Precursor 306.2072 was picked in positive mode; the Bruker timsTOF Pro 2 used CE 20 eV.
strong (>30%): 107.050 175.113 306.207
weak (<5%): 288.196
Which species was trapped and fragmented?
[M+H]+
Formulas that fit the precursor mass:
C18H27NO3 (+2.7 ppm), C16H29F2NS (+3.4 ppm), C13H28ClN5O (+5.5 ppm), C12H28N5O2P (+6.1 ppm); 10 CHNOPSFCl formulas within 10 ppm
Formula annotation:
C18H27NO3
Ion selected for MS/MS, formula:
C18H28NO3+
Top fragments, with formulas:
175.113 C12H15O+, 107.050 C7H7O+
For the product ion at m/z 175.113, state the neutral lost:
C6H13NO2
Contained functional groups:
alcohol, secondary amine, benzene ring
Structural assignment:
OC1(CNCc2ccccc2OC2CCCC2)CCOCC1
